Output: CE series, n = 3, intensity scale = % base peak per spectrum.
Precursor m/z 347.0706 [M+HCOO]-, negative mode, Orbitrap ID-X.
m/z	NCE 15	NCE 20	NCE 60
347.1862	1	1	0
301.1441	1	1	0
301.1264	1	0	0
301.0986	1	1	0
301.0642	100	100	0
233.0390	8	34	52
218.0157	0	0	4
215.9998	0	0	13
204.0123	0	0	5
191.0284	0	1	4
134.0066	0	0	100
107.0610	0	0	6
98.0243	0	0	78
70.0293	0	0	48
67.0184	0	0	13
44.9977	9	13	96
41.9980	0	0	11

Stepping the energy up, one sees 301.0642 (C15H13N2O3S-) lose its lead to 134.0066 (C7H4NS-).
What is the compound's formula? C15H14N2O3S. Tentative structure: CC(O)(CNC(=O)c1ccc2ncsc2c1)c1ccco1.
